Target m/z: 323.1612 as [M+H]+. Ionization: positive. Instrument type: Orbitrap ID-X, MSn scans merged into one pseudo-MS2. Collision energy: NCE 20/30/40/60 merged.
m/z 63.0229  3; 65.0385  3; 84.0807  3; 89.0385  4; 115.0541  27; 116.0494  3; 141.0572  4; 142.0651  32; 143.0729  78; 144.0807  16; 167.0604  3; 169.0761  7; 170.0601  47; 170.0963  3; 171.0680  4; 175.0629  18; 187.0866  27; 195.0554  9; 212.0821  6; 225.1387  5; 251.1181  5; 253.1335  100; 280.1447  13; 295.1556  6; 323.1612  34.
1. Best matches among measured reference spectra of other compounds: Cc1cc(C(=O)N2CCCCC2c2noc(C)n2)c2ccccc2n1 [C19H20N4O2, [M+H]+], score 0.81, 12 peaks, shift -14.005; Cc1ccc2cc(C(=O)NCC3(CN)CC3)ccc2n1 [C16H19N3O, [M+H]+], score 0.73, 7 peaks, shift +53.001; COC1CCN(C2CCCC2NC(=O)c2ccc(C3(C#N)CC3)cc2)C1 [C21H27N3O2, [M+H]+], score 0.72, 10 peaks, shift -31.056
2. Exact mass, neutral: 322.1542
3. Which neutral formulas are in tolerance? C17H18N6O (-0.9 ppm), C19H21F3O (-1.6 ppm), C14H24F2N2O2S (+3.9 ppm); 18 CHNOPSFCl formulas within 5 ppm
4. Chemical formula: C17H18N6O
5. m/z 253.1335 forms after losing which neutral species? CH2N4
6. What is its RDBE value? 12
7. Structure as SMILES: Cc1ccnc2ccc(C(=O)NC3(c4nn[nH]n4)CCCC3)cc12
